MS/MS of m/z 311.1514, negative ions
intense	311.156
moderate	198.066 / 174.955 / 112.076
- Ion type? [M-H]-
- Which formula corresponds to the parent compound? C17H20N4O2
- Which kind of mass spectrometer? Orbitrap ID-X
- Collision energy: NCE 20
